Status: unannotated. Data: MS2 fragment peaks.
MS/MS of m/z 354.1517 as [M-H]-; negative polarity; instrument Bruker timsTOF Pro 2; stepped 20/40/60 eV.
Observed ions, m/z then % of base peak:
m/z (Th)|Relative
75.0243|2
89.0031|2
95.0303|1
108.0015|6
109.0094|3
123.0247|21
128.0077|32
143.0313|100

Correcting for [M-H]-, the parent compound comes out at 354.1517 + 1.0073 = 355.1590 Da.
Formula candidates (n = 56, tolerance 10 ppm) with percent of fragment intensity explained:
C14H22FN7OS -0.2 ppm, 100%
C18H23F2NO4 -1.5 ppm, 100%
C21H22FNO3 +1.7 ppm, 100%
C14H19F2N7O2 +6.0 ppm, 100%
Tie-break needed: C18H23F2NO4 = C21H22FNO3 on fragment coverage. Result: C18H23F2NO4 (-1.5 ppm, RDBE 7).
So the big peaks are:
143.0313 C7H5F2O-, loss of C11H17NO3
128.0077 C6H2F2O-, loss of C12H20NO3
123.0247 C7H4FO-, loss of C11H18FNO3
108.0015 C6HFO-, loss of C12H21FNO3
Candidate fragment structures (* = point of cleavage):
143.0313 *c1c(F)ccc(OC)c1F
128.0077 *Oc1ccc(F)c(*)c1F
Correct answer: C1C(NC(=O)c2c(F)ccc(OC)c2F)C2(CCOCC2)C1OCC with formula C18H23F2NO4
